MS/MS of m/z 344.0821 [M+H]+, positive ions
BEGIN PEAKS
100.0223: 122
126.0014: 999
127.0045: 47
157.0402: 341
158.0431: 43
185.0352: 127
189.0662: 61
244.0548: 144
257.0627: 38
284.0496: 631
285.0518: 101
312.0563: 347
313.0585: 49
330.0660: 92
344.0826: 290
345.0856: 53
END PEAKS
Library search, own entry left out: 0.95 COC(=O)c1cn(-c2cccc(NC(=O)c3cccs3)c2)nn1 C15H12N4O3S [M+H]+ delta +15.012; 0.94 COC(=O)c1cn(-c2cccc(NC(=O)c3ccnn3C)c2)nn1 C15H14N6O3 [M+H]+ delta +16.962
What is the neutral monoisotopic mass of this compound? 343.0739
MolecularFormula: C15H13N5O3S
Write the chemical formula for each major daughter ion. 312.0563 C14H10N5O2S+, 157.0402 C9H5N2O+, 126.0014 C5H4NOS+
Groups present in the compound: ester, amide, methoxy, benzene ring, thiazole
What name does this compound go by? methyl 1-[3-(4-methyl-1,3-thiazole-5-amido)phenyl]-1H-1,2,3-triazole-4-carboxylate
Give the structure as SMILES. COC(=O)c1cn(-c2cccc(NC(=O)c3scnc3C)c2)nn1
Instrument: Bruker timsTOF Pro 2
CE: 20 eV
CCS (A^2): 186.5
